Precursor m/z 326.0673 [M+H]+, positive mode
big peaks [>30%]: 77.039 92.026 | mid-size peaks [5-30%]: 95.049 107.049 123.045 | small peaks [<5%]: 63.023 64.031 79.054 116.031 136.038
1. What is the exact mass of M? 325.0596
2. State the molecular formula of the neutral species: C12H14F3NO4S
3. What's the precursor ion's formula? C12H15F3NO4S+
4. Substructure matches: alcohol, methoxy, sulfonamide, benzene ring, pyrrolidine, trifluoromethyl
5. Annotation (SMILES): COc1ccc(S(=O)(=O)N2CCC(O)(C(F)(F)F)C2)cc1
6. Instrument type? Bruker timsTOF Pro 2
7. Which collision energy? 60 eV
8. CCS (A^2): 162.8
